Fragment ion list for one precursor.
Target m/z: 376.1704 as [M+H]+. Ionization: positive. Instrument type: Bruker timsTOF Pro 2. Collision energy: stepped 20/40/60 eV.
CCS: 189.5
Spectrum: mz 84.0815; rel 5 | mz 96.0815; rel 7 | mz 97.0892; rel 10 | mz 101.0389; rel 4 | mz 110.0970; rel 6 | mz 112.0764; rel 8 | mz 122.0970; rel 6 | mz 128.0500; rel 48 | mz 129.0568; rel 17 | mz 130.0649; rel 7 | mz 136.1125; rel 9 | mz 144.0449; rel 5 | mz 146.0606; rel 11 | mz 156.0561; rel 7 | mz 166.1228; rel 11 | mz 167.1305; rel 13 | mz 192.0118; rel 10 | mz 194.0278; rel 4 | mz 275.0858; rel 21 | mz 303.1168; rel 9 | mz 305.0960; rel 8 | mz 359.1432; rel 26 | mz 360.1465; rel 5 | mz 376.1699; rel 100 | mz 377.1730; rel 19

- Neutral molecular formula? C19H25N3O3S
- Can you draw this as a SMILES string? NC1CCOC(C2CCCCN2S(=O)(=O)c2cccc3cnccc23)C1
